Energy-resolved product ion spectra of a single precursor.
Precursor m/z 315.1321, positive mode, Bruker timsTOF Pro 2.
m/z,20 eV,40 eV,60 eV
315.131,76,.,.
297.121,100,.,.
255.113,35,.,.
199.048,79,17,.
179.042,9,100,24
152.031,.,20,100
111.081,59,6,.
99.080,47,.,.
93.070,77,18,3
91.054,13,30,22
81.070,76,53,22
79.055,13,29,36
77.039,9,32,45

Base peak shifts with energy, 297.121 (C15H16F3N2O+) first, then 152.031 (C8H4F2N+) at the top of the ramp.
- How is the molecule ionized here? [M+H]+
- Identify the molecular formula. C15H17F3N2O2
- What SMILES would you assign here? N#Cc1ccc(C(F)(F)F)c(NCC2(CCO)CCOC2)c1
- Any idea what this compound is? 3-({[3-(2-hydroxyethyl)oxolan-3-yl]methyl}amino)-4-(trifluoromethyl)benzonitrile
